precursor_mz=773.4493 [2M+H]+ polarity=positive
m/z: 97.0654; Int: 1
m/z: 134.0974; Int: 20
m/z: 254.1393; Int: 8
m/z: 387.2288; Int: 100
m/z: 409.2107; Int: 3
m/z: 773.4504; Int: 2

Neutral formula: C22H30N2O4. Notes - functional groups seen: amide; lactam; benzene ring; morpholine. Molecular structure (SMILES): O1C(C)CN(C(=O)C2CC(=O)N(c3cccc(C)c3C)C2)CC12CCOC2C. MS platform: Bruker timsTOF Pro 2. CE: stepped 20/40/60 eV. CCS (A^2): 282.6.
